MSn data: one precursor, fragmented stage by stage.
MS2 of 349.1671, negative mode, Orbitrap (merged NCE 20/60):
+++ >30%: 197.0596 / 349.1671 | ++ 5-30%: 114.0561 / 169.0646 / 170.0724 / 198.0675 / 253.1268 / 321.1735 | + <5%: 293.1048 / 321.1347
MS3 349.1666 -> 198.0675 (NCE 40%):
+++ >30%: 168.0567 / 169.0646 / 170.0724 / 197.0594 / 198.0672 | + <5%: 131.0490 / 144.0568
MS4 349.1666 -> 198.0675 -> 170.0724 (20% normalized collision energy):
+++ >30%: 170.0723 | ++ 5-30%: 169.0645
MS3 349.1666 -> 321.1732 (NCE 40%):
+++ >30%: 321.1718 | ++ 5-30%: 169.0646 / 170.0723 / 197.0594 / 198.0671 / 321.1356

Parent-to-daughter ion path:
C20H21N4O2- -(C9H13NO)-> C11H8N3O- -(CO)-> C10H8N3-
C20H21N4O2- -(CO)-> C19H21N4O-
1. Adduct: [M-H]-
2. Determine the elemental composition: C20H22N4O2
3. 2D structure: O=C(CC1CC2CCC(C1)N2)Nc1ccc2nc(-c3ccco3)[nH]c2c1
